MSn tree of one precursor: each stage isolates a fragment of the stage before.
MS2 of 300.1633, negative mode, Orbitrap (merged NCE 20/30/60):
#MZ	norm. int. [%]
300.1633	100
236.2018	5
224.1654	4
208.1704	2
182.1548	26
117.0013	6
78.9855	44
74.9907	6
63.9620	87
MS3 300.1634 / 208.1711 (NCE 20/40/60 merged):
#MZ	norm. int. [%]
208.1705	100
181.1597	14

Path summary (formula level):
C15H26NO3S-, minus C2H4O2S gives C13H22NO-
Precursor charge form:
[M-H]-
Based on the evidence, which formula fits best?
C15H27NO3S
Compound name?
4-butyl-N-(1,1-dioxidotetrahydro-3-thienyl)cyclohexanecarboxamide
Deduced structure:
CCCCC1CCC(C(=O)NC2CCS(=O)(=O)C2)CC1
